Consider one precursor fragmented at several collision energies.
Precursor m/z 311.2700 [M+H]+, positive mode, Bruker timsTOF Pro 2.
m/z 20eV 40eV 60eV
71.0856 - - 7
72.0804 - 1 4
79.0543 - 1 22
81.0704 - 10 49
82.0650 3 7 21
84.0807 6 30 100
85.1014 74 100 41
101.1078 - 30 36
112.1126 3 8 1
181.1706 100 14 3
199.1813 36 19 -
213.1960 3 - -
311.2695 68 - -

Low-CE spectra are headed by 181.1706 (C11H21N2+); high-CE spectra are headed by 84.0807 (C5H10N+).
Main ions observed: 199.1813 C11H23N2O+, 181.1706 C11H21N2+, 101.1078 C5H13N2+, 85.1014 C6H13+, 84.0807 C5H10N+, 82.0650 C5H8N+, 81.0704 C6H9+, 79.0543 C6H7+. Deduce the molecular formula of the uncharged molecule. C18H34N2O2. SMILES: CC(C)CCC(=O)NCC1CCN(C(=O)C(C)(C)C(C)C)C1.
